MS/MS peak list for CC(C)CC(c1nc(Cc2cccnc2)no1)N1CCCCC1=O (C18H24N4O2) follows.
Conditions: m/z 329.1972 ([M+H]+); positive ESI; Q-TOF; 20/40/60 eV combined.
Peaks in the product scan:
(329.198, 100.0) C18H25N4O2+, (168.139, 51.7) C10H18NO+, (149.060, 2.4), (140.144, 2.8) C9H18N+, (126.092, 8.7) C7H12NO+, (119.061, 9.1) C7H7N2+, (112.076, 45.1) C6H10NO+, (100.076, 14.1) C5H10NO+, (98.097, 13.5) C6H12N+, (92.050, 2.2) C6H6N+, (84.081, 36.3) C5H10N+, (82.065, 3.5) C5H8N+.
